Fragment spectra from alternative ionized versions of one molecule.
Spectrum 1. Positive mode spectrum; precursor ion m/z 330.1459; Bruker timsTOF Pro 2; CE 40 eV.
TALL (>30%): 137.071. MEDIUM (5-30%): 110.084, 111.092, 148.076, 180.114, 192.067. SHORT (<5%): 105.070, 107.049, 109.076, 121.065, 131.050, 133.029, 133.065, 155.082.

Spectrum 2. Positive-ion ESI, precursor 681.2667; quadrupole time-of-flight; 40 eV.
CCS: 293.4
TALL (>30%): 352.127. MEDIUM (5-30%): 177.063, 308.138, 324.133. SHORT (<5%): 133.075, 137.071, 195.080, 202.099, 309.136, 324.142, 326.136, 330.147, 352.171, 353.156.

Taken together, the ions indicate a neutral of 329.1386 from 330.1459 as [M+H]+, 329.1387 from 681.2667 as [2M+Na]+.
{"formula": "C17H19N3O4", "fragments": "from the [2M+Na]+ precursor, 352.127 C17H19N3NaO4+; 308.138 C16H19N3NaO2+", "smiles": "Cc1nn(C)c(C)c1C(=O)N1CCOc2ccccc2C1C(=O)O", "name": "4-(1,3,5-trimethyl-1H-pyrazole-4-carbonyl)-2,3,4,5-tetrahydro-1,4-benzoxazepine-5-carboxylic acid"}
